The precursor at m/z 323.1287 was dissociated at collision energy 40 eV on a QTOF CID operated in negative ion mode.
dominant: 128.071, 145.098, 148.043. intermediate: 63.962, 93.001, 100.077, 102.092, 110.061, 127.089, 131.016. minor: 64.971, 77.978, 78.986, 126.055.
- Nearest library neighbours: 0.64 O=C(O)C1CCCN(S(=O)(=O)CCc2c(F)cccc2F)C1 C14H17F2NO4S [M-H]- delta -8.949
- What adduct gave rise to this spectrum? [M+HCOO]-
- Possible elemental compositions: C10H20FN4O2P (-1.1 ppm), C11H22N2O4S (+1.7 ppm), C9H19FN6OS (-7.2 ppm), C15H14N6 (+9.0 ppm); 24 CHNOPSFCl formulas within 10 ppm
- Which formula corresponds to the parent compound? C11H22N2O4S
- Annotate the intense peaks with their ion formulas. 148.043 C5H10NO2S-; 145.098 C6H13N2O2-; 128.071 C6H10NO2-
- What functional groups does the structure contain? sulfone; alcohol; urea
- Structure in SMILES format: CC(C)C(CO)NC(=O)NC1CCCS(=O)(=O)C1
